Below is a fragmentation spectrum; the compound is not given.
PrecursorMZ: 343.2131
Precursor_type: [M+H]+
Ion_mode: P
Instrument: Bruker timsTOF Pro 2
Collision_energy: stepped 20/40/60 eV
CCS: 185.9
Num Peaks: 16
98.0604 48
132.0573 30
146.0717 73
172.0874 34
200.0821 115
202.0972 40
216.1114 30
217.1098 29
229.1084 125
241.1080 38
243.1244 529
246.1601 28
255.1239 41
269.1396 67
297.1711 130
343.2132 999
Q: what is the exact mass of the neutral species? 342.2056. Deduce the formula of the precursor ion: C19H27N4O2+. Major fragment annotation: 297.1711 C17H21N4O+, 243.1244 C13H15N4O+, 229.1084 C12H13N4O+. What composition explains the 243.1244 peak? C13H15N4O+. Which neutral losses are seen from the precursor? C2H6O (ethanol) to 297.1711. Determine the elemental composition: C19H26N4O2. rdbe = 9. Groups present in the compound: aniline nitrogen; pyridine; piperidine; pyrimidine. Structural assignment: CCOCC1CCCN(c2ccc(-c3nc(C)c(C)c(=O)[nH]3)cn2)C1.
